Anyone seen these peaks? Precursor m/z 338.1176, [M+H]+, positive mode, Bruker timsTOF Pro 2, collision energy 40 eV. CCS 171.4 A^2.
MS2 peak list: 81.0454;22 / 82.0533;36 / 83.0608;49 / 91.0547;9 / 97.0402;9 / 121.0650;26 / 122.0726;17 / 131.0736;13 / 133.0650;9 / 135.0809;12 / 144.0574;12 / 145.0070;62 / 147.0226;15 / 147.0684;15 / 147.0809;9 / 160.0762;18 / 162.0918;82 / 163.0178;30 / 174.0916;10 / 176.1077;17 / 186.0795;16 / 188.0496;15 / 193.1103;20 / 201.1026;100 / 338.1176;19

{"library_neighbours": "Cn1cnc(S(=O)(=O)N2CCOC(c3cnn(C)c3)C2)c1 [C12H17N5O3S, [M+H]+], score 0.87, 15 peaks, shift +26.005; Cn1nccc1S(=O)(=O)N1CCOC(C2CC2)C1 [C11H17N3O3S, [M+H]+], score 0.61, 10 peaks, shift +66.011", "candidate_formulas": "C15H19N3O4S (+2.1 ppm), C11H12F5N7 (+8.6 ppm), C13H18F3N3O2S (+9.3 ppm), C11H21ClN5O3P (+9.7 ppm); 68 CHNOPSFCl formulas within 10 ppm", "formula": "C15H19N3O4S", "smiles": "COc1cccc(C2CN(S(=O)(=O)c3cn(C)cn3)CCO2)c1"}
